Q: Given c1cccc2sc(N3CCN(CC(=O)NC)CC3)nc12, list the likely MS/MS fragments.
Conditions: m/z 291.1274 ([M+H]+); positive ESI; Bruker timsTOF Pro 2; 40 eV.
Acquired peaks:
80.050 ... 8; 82.066 ... 17; 109.011 ... 5; 136.022 ... 7; 150.038 ... 14; 151.034 ... 22; 163.034 ... 5; 175.033 ... 4; 177.049 ... 100; 189.049 ... 6; 203.065 ... 27; 232.091 ... 6
Collision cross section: 166.9
